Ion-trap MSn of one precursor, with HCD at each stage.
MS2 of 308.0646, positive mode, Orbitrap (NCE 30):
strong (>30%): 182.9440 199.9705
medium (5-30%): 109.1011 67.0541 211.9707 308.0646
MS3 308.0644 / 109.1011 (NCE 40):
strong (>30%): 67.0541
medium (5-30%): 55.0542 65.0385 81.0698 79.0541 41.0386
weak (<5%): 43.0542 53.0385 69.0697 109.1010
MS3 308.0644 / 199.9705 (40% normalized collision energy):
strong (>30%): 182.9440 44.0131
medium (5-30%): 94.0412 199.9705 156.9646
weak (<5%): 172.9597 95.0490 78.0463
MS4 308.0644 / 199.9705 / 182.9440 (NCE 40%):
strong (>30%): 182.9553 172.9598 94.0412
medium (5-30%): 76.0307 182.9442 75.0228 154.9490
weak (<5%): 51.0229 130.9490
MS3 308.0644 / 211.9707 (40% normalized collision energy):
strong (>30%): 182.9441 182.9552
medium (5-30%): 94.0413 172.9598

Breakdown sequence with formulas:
C15H19BrNO+, minus C7H6BrNO gives C8H13+
C15H19BrNO+, minus C8H12 gives C7H7BrNO+, minus H3N gives C7H4BrO+
C15H19BrNO+, minus C7H12 gives C8H7BrNO+
1. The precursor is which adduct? [M+H]+
2. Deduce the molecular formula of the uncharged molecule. C15H18BrNO
3. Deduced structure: O=C(NCCC1=CCCCC1)c1ccccc1Br
4. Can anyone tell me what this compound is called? 2-bromo-N-[2-(1-cyclohexen-1-yl)ethyl]benzamide
